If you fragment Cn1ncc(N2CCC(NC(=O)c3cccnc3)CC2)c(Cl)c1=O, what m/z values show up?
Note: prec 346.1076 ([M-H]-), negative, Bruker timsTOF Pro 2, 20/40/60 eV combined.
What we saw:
289.0872 (999), 346.1077 (963), 253.1091 (532), 226.0995 (316), 78.0347 (277), 158.0125 (203), 120.0455 (183), 175.0873 (144), 202.0618 (142), 149.0718 (135)
Collision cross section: 185.8
